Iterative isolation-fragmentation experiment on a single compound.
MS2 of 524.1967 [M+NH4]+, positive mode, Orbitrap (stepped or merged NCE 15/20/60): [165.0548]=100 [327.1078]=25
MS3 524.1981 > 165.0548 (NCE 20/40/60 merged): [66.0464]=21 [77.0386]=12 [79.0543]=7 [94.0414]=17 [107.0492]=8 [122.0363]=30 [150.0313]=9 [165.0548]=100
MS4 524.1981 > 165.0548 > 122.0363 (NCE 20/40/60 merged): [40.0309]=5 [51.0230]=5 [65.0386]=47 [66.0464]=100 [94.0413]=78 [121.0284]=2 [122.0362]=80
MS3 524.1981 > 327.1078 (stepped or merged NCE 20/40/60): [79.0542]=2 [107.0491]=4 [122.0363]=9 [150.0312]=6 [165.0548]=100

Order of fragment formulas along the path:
C21H34NO14+ -(C12H25NO11)-> C9H9O3+ -(C2H3O)-> C7H6O2+
C21H34NO14+ -(C6H15NO6)-> C15H19O8+
formula: C21H30O14
class: Carbohydrates and carbohydrate conjugates
smiles: COc1cc(O)cc(C)c1C(=O)OC1C(CO)OC(OC2C(O)C(O)C(O)C(O)C2O)C(O)C1O
